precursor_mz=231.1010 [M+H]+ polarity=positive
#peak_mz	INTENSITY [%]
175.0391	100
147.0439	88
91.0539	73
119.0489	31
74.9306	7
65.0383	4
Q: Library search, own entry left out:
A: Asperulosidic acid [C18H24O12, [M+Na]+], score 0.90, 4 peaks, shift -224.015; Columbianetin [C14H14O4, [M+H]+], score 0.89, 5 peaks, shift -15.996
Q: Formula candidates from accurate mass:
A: C9H15ClN4O (+1.2 ppm), C14H14O3 (-2.5 ppm), C9H14F4O2 (+3.2 ppm), C6H16ClFN4O2 (-3.7 ppm); 8 CHNOPSFCl formulas within 5 ppm
Q: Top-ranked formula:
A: C14H14O3
Q: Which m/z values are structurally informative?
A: 91.0539 = benzyl/tropylium
Q: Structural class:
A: Phenylpropanoids and polyketides > Coumarins and derivatives
Q: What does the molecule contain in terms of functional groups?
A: benzene ring
Q: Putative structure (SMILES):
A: CC1(C)CCc2c(ccc3ccc(=O)oc23)O1
Q: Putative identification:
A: Dihydroseselin
Q: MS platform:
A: Orbitrap ID-X
Q: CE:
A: NCE 60
